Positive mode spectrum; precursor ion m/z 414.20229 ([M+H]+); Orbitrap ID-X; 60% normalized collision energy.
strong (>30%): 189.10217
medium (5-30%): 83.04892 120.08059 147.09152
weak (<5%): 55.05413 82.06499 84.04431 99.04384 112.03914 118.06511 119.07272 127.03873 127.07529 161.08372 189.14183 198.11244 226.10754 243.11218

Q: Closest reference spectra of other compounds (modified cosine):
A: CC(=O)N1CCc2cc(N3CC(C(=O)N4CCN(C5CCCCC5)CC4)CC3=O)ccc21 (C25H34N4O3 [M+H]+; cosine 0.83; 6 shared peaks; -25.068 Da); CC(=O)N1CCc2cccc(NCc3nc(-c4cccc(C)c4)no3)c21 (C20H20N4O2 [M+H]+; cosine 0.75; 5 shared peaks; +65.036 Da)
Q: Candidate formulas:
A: C22H27N3O5 (-0.1 ppm), C21H33FNO2PS (-0.9 ppm), C23H23N7O (-3.4 ppm), C13H26F3N9OS (+4.1 ppm); 44 CHNOPSFCl formulas within 5 ppm
Q: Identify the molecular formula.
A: C22H27N3O5
Q: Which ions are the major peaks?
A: 226.10754 C11H16NO4+; 189.10217 C11H13N2O+; 147.09152 C9H11N2+; 120.08059 C8H10N+; 83.04892 C5H7O+
Q: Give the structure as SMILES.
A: CC(=O)N1CCc2cc(N3CC(C(=O)N4CCC5(CC4)OCCO5)CC3=O)ccc21
Q: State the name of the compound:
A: 1-(1-ACETYL-2,3-DIHYDRO-1H-INDOL-5-YL)-4-{1,4-DIOXA-8-AZASPIRO[4.5]DECANE-8-CARBONYL}PYRROLIDIN-2-ONE
